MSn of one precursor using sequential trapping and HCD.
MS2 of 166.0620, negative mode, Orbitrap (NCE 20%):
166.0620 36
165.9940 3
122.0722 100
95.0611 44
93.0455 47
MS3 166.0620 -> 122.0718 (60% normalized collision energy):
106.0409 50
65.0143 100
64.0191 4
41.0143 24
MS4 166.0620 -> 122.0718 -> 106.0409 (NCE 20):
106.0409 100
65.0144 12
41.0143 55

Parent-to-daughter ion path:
C7H8N3O2- -(CO2)-> C6H8N3- -(CH4)-> C5H4N3-
The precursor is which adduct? [M-H]-. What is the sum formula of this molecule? C7H9N3O2. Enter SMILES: Cc1cc(NCC(=O)O)ncn1. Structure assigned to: 2-[(6-methylpyrimidin-4-yl)amino]acetic Acid.
